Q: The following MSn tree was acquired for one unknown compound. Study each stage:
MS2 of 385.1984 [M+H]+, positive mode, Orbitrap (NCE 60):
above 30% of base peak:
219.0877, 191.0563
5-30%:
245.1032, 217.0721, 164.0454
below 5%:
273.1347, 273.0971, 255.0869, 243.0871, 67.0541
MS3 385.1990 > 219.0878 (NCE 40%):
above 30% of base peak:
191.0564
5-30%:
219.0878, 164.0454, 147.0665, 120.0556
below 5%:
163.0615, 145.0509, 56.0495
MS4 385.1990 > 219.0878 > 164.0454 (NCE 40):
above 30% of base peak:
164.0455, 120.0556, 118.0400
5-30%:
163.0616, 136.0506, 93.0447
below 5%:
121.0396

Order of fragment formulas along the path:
C19H25N6O3+ -(C9H14N2O)-> C10H11N4O2+ -(C3H5N)-> C7H6N3O2+
FORMULA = C19H24N6O3
SMILES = CCn1c(N2CCC(c3nc(C(C)C)no3)CC2)nc2cc(C(=O)O)cnc21
NAME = 3-ethyl-2-{4-[3-(propan-2-yl)-1,2,4-oxadiazol-5-yl]piperidin-1-yl}-3H-imidazo[4,5-b]pyridine-6-carboxylic acid
